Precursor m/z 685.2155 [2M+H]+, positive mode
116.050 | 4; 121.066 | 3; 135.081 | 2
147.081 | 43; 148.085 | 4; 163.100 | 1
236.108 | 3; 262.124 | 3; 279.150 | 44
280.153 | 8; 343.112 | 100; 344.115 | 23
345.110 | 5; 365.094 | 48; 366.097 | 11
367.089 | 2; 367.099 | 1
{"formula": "C18H18N2O3S", "groups": "nitrile; sulfonamide; benzene ring", "smiles": "CC1c2ccccc2OC1CNS(=O)(=O)Cc1cccc(C#N)c1", "instrument": "Bruker timsTOF Pro 2", "collision_energy": "20 eV", "ccs": "242.9"}
